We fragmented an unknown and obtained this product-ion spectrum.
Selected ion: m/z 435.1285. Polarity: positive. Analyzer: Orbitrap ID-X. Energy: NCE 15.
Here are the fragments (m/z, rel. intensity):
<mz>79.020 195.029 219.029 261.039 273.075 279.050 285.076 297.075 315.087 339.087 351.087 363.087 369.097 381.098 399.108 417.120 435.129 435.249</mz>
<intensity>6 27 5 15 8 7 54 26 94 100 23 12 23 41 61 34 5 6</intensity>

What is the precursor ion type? [M+H]+
Molecular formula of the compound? C21H22O10
Suggested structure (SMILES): O=C1CC(c2ccc(O)cc2)Oc2cc(O)c(C3OC(CO)C(O)C(O)C3O)c(O)c21
Name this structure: Naringenin-6-C-glucoside
